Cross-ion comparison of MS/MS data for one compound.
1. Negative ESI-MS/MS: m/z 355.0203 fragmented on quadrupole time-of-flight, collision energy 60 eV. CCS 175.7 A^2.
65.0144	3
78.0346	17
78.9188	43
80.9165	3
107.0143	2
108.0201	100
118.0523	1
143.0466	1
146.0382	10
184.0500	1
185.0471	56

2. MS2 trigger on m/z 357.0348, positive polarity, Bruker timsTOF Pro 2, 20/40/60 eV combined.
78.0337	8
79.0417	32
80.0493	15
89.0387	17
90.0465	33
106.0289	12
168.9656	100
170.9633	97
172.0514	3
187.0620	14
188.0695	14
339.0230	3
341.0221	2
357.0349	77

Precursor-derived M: 356.0276 from 355.0203 as [M-H]-; 356.0275 from 357.0348 as [M+H]+.
State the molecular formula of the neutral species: C16H13BrN4O. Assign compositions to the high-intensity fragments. from the [M-H]- precursor, 185.0471 C9H5N4O-; 108.0201 C4H2N3O-; 78.9188 Br-; 78.0346 C5H4N-; 65.0144 C3HN2-. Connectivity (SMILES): O=C(Nc1ccnn1Cc1cccc(Br)c1)c1cccnc1.
